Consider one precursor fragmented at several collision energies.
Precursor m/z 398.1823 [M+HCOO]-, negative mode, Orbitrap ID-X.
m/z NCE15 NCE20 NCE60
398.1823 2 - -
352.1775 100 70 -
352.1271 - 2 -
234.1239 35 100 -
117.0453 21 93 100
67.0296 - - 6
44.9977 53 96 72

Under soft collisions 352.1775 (C19H22N5O2-) leads; under hard collisions 117.0453 (C7H5N2-) leads.
Top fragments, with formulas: 352.1775 C19H22N5O2-; 234.1239 C12H16N3O2-; 117.0453 C7H5N2-
Elemental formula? C19H23N5O2
Please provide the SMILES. O=C(CCn1ccc2cccnc21)NC1CC(Cn2cccn2)CC1O
